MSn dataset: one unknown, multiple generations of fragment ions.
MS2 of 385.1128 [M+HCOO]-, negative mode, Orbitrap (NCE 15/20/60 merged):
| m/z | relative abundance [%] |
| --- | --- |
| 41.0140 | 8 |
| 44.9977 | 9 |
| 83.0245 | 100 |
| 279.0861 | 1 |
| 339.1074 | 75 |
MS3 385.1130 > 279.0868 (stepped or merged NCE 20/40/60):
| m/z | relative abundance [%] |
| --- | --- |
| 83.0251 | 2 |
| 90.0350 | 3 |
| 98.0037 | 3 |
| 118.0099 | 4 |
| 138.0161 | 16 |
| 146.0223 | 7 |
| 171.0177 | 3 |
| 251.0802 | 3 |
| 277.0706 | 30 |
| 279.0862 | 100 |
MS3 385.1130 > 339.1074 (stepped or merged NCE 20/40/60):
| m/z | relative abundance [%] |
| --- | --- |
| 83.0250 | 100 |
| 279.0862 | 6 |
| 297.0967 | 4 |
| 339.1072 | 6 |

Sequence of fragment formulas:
C16H16F3N4O4- -(C3H6O4)-> C13H10F3N4-
C16H16F3N4O4- -(CH2O2)-> C15H14F3N4O2-
1. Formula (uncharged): C15H15F3N4O2
2. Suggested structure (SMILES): Cc1nc(C2(NC(=O)c3ccc(C(F)(F)F)nc3)CCCC2)no1
